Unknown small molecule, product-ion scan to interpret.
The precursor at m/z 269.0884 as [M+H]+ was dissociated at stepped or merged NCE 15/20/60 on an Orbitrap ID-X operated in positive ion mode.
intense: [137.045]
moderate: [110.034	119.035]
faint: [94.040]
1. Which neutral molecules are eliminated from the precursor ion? C5H8O4 (an anhydropentose) to 137.045
2. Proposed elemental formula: C10H12N4O5
3. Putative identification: inosine
4. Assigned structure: O=c1nc[nH]c2c1ncn2C1OC(CO)C(O)C1O
5. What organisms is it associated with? Homo sapiens, Fritillaria thunbergii and 11 more
